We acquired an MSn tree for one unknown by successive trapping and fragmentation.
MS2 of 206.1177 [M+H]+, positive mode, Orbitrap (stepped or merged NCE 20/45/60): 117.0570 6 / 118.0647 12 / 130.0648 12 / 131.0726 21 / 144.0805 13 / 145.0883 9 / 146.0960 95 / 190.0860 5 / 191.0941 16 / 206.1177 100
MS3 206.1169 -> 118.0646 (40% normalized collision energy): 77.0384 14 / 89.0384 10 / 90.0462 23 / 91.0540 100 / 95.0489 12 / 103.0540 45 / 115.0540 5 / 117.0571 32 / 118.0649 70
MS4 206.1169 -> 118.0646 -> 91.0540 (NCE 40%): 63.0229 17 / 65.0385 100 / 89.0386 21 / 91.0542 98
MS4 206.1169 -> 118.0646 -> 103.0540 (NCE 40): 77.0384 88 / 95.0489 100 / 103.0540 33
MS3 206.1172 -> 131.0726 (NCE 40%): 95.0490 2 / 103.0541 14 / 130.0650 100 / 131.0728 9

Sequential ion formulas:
C12H16NO2+ -(C4H8O2)-> C8H8N+ -(CHN)-> C7H7+
C12H16NO2+ -(C4H8O2)-> C8H8N+ -(HN)-> C8H7+
C12H16NO2+ -(C3H7O2)-> C9H9N+
{"formula": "C12H15NO2", "smiles": "CN(C)c1ccc(C2(C(=O)O)CC2)cc1"}
